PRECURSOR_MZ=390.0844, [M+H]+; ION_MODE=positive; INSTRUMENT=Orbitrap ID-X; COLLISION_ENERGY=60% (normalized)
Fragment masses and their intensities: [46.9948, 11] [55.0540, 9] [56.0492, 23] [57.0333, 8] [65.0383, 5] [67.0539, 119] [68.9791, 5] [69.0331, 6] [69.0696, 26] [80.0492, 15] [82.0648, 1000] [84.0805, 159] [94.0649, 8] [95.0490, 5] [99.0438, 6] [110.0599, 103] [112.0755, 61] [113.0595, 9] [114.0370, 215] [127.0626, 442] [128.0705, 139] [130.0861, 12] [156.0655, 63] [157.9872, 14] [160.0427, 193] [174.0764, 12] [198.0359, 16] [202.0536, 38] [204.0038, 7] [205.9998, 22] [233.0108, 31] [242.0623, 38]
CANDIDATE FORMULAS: C14H14F3N5O3S (+0.5 ppm), C13H21F2NO6S2 (-1.8 ppm), C9H15ClF3N9OS (+2.7 ppm), C13H19ClF3N3O3S (-4.2 ppm), C22H16ClN3S (+4.6 ppm); 84 CHNOPSFCl formulas within 5 ppm
FORMULA: C14H14F3N5O3S
PRECURSOR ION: C14H15F3N5O3S+
FRAGMENTS: 160.0427 C6H10NO2S+, 156.0655 C7H10NO3+, 128.0705 C6H10NO2+, 114.0370 C5H8NS+, 110.0599 C6H8NO+, 84.0805 C5H10N+, 82.0648 C5H8N+, 67.0539 C5H7+
RDBE: 9
CLASS: Organoheterocyclic compounds / Triazolopyridazines
SMILES: O=C(O)C1CCN(C(=O)CSc2ccc3nnc(C(F)(F)F)n3n2)CC1
